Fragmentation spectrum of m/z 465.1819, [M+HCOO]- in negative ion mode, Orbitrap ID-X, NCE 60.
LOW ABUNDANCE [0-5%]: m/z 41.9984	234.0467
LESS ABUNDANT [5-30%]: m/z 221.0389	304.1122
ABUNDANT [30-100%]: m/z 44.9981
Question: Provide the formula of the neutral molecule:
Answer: C20H28N4O4S
Question: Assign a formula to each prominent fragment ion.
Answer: 304.1122 C15H18N3O2S-; 221.0389 C10H9N2O2S-
Question: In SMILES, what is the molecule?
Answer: COCCCNC(=O)NC1CCN(C2=NS(=O)(=O)C(c3ccccc3)=C2C)CC1
Question: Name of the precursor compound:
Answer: 1-(3-METHOXYPROPYL)-3-[1-(4-METHYL-1,1-DIOXIDO-5-PHENYL-3-ISOTHIAZOLYL)-4-PIPERIDINYL]UREA
